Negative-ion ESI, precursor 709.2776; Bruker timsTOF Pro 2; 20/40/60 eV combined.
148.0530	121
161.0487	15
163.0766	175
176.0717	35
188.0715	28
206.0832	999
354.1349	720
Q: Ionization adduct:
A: [2M-H]-
Q: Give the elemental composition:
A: C20H21NO5
Q: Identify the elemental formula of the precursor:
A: C40H41N2O10-
Q: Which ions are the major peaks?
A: 354.1349 C20H20NO5-; 206.0832 C11H12NO3-; 163.0766 C10H11O2-
Q: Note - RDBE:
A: 11
Q: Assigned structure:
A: COc1ccc2c(c1)CC(C(=O)NCC(C(=O)O)c1ccccc1)CO2
